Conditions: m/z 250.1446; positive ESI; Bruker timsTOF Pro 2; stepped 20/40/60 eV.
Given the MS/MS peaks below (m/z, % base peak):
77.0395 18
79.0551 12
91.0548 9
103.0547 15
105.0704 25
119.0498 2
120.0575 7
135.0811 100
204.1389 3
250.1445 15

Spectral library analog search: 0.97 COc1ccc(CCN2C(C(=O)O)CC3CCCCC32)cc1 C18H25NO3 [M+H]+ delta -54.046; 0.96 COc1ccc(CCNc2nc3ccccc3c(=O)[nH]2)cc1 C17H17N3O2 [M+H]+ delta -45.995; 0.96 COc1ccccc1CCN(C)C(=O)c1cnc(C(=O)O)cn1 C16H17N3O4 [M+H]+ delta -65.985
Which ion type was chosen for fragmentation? [M+H]+
Top-ranked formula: C14H19NO3
What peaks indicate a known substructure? 91.0548 = benzyl/tropylium; 77.0395 = phenyl
Which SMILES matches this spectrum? COc1ccc(CCN2CCCC2C(=O)O)cc1
